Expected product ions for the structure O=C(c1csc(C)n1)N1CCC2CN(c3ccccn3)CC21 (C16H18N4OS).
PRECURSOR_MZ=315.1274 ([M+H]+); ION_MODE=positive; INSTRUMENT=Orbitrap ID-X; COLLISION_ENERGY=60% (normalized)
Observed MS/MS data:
56.9791:4 79.0539:3 95.0600:6 96.0441:4 107.0600:22 119.0602:2 126.0005:44 144.0112:100 145.0758:9 158.0837:2 171.0917:2 173.1074:19 193.0797:2 297.1180:2
